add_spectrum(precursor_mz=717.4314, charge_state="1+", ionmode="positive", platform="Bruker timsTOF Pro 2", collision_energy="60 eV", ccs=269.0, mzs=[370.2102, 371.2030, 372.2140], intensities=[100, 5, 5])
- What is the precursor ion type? [2M+Na]+
- Which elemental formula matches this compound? C19H29N3O3
- What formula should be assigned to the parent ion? C38H58N6NaO6+
